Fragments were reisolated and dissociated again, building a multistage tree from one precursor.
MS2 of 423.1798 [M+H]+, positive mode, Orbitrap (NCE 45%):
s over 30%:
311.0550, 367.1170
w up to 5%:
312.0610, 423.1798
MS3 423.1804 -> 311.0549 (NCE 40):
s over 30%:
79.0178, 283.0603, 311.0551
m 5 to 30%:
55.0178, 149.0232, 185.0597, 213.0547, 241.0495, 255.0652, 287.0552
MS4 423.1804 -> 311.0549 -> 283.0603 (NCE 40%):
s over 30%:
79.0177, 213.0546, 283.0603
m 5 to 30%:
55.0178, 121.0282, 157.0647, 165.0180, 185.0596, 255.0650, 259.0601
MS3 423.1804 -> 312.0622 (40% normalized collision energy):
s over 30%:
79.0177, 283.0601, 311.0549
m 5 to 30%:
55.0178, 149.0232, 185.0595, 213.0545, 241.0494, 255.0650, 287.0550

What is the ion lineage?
C25H27O6+ -(C8H16)-> C17H11O6+ -(CO)-> C16H11O5+
C25H27O6+ -(C8H15)-> C17H12O6+
FORMULA	C25H26O6
SMILES	CC(C)=CCc1c(O)cc(O)c2c(=O)cc(-c3cc(O)c(O)c(CC=C(C)C)c3)oc12
NAME	Epimedokoreanin B
